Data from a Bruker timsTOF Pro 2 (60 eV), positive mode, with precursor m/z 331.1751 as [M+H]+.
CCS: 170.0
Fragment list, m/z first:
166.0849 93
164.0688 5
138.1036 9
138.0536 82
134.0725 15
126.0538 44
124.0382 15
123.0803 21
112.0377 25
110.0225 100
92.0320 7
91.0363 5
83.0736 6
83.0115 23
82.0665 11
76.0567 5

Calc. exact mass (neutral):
330.1667
Formula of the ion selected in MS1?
C15H22F3N4O+
Identify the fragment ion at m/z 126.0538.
C4H7F3N+
Formula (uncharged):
C15H21F3N4O
Report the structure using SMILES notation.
CN(C)c1ncccc1NC(=O)C1CCCN(CC(F)(F)F)C1
